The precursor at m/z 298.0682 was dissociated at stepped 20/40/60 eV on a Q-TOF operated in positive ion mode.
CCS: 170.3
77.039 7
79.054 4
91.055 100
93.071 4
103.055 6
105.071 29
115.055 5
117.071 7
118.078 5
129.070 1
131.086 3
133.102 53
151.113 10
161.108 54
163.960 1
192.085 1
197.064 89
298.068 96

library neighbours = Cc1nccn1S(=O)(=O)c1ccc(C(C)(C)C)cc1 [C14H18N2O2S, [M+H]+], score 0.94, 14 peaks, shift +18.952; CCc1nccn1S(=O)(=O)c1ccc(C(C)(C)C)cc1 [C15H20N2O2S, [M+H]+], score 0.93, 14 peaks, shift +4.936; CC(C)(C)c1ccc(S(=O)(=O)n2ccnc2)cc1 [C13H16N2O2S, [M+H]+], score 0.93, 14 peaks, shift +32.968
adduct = [M+H]+
candidate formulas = C12H12F5NS (-0.5 ppm), C12H15N3O2S2 (+1.2 ppm), C9H16NO8P (-1.4 ppm), C17H9F2NO2 (+2.7 ppm), C11H12ClN5O3 (-6.5 ppm); 52 CHNOPSFCl formulas within 10 ppm
formula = C12H15N3O2S2
fragments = 197.064 C10H13O2S+, 133.102 C10H13+, 118.078 C9H10+, 117.071 C9H9+, 115.055 C9H7+, 91.055 C7H7+, 79.054 C6H7+, 77.039 C6H5+
diagnostic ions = 91.055 = benzyl/tropylium, 77.039 = phenyl
smiles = CC(C)Cc1ccc(S(=O)(=O)Nc2nncs2)cc1
name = 4-(2-methylpropyl)-N-(1,3,4-thiadiazol-2-yl)benzene-1-sulfonamide
